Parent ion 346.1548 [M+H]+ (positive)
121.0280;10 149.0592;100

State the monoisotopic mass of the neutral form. 345.1477. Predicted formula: C21H19N3O2. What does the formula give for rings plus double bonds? 14. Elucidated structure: CCOc1ccc(C(=O)NN=C(c2ccccc2)c2ccccn2)cc1. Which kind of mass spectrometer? Orbitrap ID-X. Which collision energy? 30% (normalized).
